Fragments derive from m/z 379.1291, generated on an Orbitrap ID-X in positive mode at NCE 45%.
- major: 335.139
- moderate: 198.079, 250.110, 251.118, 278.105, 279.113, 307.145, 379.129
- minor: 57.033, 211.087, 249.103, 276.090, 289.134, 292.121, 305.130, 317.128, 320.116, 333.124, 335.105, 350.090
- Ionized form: [M+H]+
- Exact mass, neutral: 378.1216
- Which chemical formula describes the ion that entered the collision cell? C21H19N2O5+
- What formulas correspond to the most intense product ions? 335.139 C20H19N2O3+; 307.145 C19H19N2O2+; 279.113 C17H15N2O2+; 278.105 C17H14N2O2+; 250.110 C16H14N2O+
- Determine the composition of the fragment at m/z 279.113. C17H15N2O2+
- In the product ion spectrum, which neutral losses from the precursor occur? CO2 (carbon dioxide) to 335.139
- Composition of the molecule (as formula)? C21H18N2O5
- Unsaturation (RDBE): 14
- What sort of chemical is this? Alkaloids and derivatives > Camptothecins
- What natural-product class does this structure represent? Alkaloids > Tryptophan alkaloids
- Groups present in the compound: lactone, alcohol, methoxy, benzene ring, pyridine
- Tentative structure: CCC1(O)C(=O)OCc2c1cc1n(c2=O)Cc2cc3cc(OC)ccc3nc2-1
- Substance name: 10-Methoxycamptothecin
- What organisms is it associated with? Nicotiana tabacum, Camptotheca acuminata
